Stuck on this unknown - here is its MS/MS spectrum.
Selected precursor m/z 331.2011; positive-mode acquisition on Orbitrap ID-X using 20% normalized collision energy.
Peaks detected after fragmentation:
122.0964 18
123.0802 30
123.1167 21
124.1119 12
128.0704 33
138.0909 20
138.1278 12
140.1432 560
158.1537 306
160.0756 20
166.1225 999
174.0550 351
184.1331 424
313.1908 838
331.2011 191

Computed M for [M+H]+: 331.2011 - 1.0073 = 330.1938
Considering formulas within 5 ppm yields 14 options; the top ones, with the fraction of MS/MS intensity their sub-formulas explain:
C9H24F2N8O3 -0.4 ppm, 74%
C19H26N2O3 -1.6 ppm, 100%
C12H26N8OS -3.6 ppm, 77%
Top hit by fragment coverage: C19H26N2O3 [-1.6 ppm, RDBE 8]
Fragment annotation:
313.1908 C19H25N2O2+, loss of water (H2O)
184.1331 C10H18NO2+, loss of C9H9NO
174.0550 C10H8NO2+, loss of C9H19NO
166.1225 C10H16NO+, loss of C9H11NO2
158.1537 C9H20NO+, loss of C10H7NO2
140.1432 C9H18N+, loss of C10H9NO3
What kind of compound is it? Indolecarboxylic acids and derivatives
Spectrum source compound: COc1ccc2[nH]c(C(=O)N3CCC(CC(C)(C)O)CC3)cc2c1, C19H26N2O3.
